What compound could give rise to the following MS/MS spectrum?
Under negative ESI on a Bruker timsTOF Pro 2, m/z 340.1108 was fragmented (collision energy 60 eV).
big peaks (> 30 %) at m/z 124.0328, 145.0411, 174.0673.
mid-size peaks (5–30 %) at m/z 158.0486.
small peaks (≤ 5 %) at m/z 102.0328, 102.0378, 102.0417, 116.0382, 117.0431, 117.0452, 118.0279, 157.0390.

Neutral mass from [M-H]-: 340.1108 + 1.0073 = 341.1181 Da.
Taking C18H16FN3O3 from the 65 candidates at 10 ppm (+1.5 ppm error, RDBE 12).
Key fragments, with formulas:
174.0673 C9H8N3O-, loss of C9H7FO2
158.0486 C9H6N2O-, loss of C9H9FNO2
145.0411 C8H5N2O-, loss of C10H10FNO2
Fragment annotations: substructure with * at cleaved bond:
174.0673 *NCc1nc2ccccc2c(=O)[nH]1
158.0486 *Cc1nc2ccccc2c(=O)[nH]1
145.0411 *c1nc2ccccc2c(=O)[nH]1
Identified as 2-(5-fluoro-2-methoxyphenyl)-N-[(4-oxo-3,4-dihydroquinazolin-2-yl)methyl]acetamide (C18H16FN3O3); SMILES: COc1ccc(F)cc1CC(=O)NCc1nc2ccccc2c(=O)[nH]1
